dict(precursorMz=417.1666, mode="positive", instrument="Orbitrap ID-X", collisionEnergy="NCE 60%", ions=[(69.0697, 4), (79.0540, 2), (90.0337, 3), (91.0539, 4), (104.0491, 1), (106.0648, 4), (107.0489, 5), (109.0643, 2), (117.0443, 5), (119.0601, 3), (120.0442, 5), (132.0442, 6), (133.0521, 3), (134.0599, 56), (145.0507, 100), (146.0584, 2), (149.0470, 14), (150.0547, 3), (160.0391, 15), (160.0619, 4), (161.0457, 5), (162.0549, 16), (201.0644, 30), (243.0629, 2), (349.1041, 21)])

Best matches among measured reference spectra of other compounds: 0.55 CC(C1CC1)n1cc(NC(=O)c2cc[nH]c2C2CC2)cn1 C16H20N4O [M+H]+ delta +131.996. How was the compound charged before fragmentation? [M+H]+. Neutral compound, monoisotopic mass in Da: 416.1597. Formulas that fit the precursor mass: C11H26Cl2F4N8 (-0.1 ppm), C16H27F3N2O5S (+0.1 ppm), C22H20N6O3 (-0.9 ppm), C19H29FN2O3S2 (-2.5 ppm), C22H22F6O (+4.4 ppm); 85 CHNOPSFCl formulas within 5 ppm. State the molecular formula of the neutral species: C22H20N6O3. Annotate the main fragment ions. 349.1041 C17H13N6O3+; 201.0644 C9H7N5O+; 162.0549 C9H8NO2+; 160.0391 C9H6NO2+; 134.0599 C8H8NO+. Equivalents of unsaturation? 16. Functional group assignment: lactam, benzene ring. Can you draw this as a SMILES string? O=C1COc2ccccc2N1Cc1nc(-c2ccc3c(c2)nnn3C2CCCC2)no1.
